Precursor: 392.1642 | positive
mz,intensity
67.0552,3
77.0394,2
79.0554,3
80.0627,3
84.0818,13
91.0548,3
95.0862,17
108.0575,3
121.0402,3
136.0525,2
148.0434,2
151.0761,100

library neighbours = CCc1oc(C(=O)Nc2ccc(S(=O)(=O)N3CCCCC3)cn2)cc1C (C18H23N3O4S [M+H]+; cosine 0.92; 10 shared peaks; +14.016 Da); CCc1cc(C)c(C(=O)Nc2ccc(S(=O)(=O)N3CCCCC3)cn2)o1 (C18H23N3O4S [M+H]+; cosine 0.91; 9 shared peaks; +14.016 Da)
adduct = [M+H]+
candidate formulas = C19H25N3O4S (+0.9 ppm), C16H29ClF3NO2S (+2.5 ppm), C16H32ClF2NOS2 (-3.2 ppm), C24H22FNO3 (-3.7 ppm), C15H31ClFNO5S (-6.7 ppm); 105 CHNOPSFCl formulas within 10 ppm
formula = C19H25N3O4S
precursor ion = C19H26N3O4S+
fragments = 151.0761 C9H11O2+; 95.0862 C7H11+; 84.0818 C5H10N+; 80.0627 C6H8+; 79.0554 C6H7+; 67.0552 C5H7+
groups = amide; sulfonamide; pyridine; piperidine; furan
name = 4,5-diethyl-N-[5-(piperidine-1-sulfonyl)pyridin-2-yl]furan-2-carboxamide
smiles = CCc1cc(C(=O)Nc2ccc(S(=O)(=O)N3CCCCC3)cn2)oc1CC
instrument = Bruker timsTOF Pro 2
collision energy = 60 eV
ccs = 203.3
